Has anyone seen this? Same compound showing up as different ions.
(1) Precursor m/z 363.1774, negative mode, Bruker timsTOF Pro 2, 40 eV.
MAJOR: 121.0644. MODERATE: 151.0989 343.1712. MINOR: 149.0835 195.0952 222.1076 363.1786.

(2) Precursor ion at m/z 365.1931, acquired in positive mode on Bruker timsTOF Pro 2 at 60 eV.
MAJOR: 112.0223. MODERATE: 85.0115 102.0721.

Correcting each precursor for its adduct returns 364.1847 from 363.1774 as [M-H]-; 364.1858 from 365.1931 as [M+H]+.
1. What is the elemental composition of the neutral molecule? C17H25FN6S
2. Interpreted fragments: from the [M+H]+ precursor, 112.0223 C5H6NS+; 102.0721 C5H9FN+
3. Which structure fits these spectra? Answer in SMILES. Cc1ncsc1CN1CC(F)CC1CN(C)Cc1nc(C2CC2)n[nH]1
